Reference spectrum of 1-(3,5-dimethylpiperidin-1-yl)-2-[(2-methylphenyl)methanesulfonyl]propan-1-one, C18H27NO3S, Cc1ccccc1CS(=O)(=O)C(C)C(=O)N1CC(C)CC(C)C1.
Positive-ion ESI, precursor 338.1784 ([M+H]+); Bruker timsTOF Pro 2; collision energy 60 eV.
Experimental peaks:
(105.0702) 100, (77.0387) 24, (79.0543) 21, (103.0545) 17, (98.0969) 6, (154.1233) 4
